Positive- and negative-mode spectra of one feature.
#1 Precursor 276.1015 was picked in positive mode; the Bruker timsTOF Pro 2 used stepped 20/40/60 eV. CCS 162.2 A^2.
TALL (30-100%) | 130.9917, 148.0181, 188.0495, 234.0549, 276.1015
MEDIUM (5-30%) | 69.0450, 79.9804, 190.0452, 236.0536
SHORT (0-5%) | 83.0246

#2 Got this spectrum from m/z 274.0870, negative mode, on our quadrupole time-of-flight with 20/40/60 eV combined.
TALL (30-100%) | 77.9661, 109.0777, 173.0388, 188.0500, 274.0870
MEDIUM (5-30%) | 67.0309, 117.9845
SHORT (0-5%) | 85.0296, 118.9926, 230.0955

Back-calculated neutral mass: 275.0942 from 276.1015 as [M+H]+, 275.0943 from 274.0870 as [M-H]-.
FORMULA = C10H17N3O4S
FRAGMENTS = from the [M-H]- precursor, 188.0500 C6H10N3O2S-, 173.0388 C6H9N2O2S-, 109.0777 C6H9N2-, 77.9661 NO2S-, 67.0309 C3H3N2-
SMILES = CC(C)n1cc(S(=O)(=O)NC(C)(C)C(=O)O)cn1
NAME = 2-methyl-2-[1-(propan-2-yl)-1H-pyrazole-4-sulfonamido]propanoic acid
